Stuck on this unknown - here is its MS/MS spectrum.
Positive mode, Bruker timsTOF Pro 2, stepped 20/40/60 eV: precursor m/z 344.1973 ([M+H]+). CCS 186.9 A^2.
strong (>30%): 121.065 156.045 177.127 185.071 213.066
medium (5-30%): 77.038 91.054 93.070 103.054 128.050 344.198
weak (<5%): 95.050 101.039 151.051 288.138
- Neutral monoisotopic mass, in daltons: 343.1896
- Interpret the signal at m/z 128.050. C9H6N+
- Precursor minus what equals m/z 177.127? C7H9N3O2
- Formula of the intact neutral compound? C19H25N3O3
- Key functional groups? amide; benzene ring
- Propose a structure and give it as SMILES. Cc1n[nH]c(=O)c(C(=O)NCCc2ccc(OCC(C)C)cc2)c1C
- Identify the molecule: 5,6-dimethyl-N-{2-[4-(2-methylpropoxy)phenyl]ethyl}-3-oxo-2,3-dihydropyridazine-4-carboxamide
